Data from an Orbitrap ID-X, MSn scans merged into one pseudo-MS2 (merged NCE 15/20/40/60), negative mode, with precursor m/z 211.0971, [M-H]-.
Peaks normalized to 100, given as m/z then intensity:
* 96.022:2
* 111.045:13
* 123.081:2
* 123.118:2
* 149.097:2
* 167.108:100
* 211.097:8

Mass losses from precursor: CO2 (carbon dioxide) to 167.108
What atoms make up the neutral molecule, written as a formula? C11H16O4
Give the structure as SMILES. CC(=CC(=O)O)C=C(C)CC(C)C(=O)O
